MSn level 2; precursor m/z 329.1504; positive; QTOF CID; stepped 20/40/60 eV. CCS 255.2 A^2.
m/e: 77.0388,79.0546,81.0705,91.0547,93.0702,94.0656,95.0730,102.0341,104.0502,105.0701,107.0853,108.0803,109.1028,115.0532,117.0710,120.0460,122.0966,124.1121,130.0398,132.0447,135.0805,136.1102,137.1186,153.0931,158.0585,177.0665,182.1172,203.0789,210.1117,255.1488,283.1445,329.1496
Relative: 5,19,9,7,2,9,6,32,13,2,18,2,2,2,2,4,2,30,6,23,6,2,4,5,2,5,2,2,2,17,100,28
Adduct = [M+H]+
Neutral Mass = 328.1423
Candidate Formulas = C11H26ClN4O3P (+0.1 ppm), C18H26ClFS (+1.1 ppm), C18H20N2O4 (+2.5 ppm), C9H25N6O3PS (-4.6 ppm), C12H25ClN2O6 (+9.2 ppm); 51 CHNOPSFCl formulas within 10 ppm
Formula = C18H20N2O4
Fragments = 283.1445 C17H19N2O2+, 124.1121 C8H14N+, 102.0341 C7H4N+
Neutral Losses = CH2O2 (formic acid (or H2O + CO)) to 283.1445
Smiles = N#Cc1ccc(OCC(=O)N2C(C(=O)O)CC3CCCCC32)cc1
